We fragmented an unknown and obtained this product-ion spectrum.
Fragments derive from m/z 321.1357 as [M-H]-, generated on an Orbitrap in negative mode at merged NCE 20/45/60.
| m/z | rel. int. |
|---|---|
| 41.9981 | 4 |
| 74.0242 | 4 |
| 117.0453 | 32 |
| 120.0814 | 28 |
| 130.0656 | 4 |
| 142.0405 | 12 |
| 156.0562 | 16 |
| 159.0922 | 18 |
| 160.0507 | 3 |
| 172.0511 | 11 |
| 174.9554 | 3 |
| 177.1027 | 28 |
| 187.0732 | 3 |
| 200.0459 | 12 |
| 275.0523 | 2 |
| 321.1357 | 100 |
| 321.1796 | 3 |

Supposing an [M-H]- ion, M works out to 321.1357 + 1.0073 = 322.1430 Da.
My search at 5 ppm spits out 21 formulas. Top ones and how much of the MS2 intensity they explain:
C18H18N4O2 0.0 ppm, 95%
C15H19FN4O3 -3.5 ppm, 95%
C11H15FN10O +4.8 ppm, 88%
Parsimony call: C18H18N4O2 (0.0 ppm, RDBE 12) beats C15H19FN4O3, which covers the fragments equally but needs more heteroatom kinds.
Fragment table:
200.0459 C10H6N3O2-, loss of C8H11N
177.1027 C10H13N2O-, loss of C8H4N2O
172.0511 C9H6N3O-, loss of C9H11NO
159.0922 C10H11N2-, loss of C8H6N2O2
156.0562 C9H6N3-, loss of C9H11NO2
142.0405 C8H4N3-, loss of C10H13NO2
120.0814 C8H10N-, loss of C10H7N3O2
117.0453 C7H5N2-, loss of C11H12N2O2
41.9981 CNO-, loss of C17H17N3O; cyanate
Assigned: N-(2,6-dimethylphenyl)-2-[(1H-indazol-5-yl)formamido]acetamide / C18H18N4O2 / Cc1cccc(C)c1NC(=O)CNC(=O)c1ccc2[nH]ncc2c1
